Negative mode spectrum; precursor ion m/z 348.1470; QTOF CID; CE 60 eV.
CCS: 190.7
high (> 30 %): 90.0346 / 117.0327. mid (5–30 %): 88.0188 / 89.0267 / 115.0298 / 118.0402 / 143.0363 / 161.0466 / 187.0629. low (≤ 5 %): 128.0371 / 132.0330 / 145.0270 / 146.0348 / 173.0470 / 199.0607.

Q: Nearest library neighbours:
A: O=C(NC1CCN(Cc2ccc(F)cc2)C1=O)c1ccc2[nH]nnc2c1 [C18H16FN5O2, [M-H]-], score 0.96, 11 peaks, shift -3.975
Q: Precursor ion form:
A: [M-H]-
Q: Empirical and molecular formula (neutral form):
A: C19H19N5O2
Q: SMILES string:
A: Cc1ccc(CN2CCC(NC(=O)c3ccc4[nH]nnc4c3)C2=O)cc1
